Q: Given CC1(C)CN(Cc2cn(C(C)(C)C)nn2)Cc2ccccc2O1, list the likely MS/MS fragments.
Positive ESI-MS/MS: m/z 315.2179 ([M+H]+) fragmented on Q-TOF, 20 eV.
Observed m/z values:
Peak m/z | 315.219 | 287.212 | 259.156 | 231.150 | 229.134 | 209.177 | 190.123 | 153.114 | 125.108 | 110.097
norm. int. | 100 | 8 | 46 | 16 | 7 | 18 | 8 | 17 | 7 | 4
